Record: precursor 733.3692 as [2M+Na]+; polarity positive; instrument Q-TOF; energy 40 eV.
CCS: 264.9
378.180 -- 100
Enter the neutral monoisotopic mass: 355.1896. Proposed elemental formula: C20H25N3O3. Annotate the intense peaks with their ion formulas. 378.180 C20H25N3NaO3+.
